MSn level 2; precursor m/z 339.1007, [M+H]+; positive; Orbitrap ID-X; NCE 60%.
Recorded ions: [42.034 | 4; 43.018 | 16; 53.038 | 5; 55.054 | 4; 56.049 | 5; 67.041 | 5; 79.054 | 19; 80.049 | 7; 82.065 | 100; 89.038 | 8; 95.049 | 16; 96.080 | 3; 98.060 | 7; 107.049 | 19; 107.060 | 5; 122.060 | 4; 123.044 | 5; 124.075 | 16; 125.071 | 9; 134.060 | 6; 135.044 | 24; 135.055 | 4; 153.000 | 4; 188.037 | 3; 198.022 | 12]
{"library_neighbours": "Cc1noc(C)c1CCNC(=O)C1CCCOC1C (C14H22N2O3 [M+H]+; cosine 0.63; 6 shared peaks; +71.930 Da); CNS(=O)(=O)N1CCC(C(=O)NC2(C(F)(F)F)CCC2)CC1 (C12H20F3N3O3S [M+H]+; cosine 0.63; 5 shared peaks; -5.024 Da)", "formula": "C15H18N2O5S", "fragments": "198.022 C8H8NO3S+; 135.044 C8H7O2+; 125.071 C6H9N2O+; 124.075 C7H10NO+; 107.049 C7H7O+; 95.049 C6H7O+; 82.065 C5H8N+; 79.054 C6H7+", "smiles": "Cc1noc(C)c1C(C)NS(=O)(=O)c1ccc(C(=O)O)cc1C"}
